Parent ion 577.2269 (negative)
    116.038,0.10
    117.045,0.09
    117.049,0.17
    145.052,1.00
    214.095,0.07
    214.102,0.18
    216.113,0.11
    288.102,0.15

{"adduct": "[2M-H]-", "formula": "C13H15N5O3", "fragments": "145.052 C7H5N4-", "rdbe": "9", "smiles": "C(=O)(O)CN(CCC)C(=O)c1ccc(-n2cnnn2)cc1", "name": "2-{N-propyl-1-[4-(1H-1,2,3,4-tetrazol-1-yl)phenyl]formamido}acetic acid", "instrument": "Bruker timsTOF Pro 2", "collision_energy": "60 eV", "ccs": "230.6"}
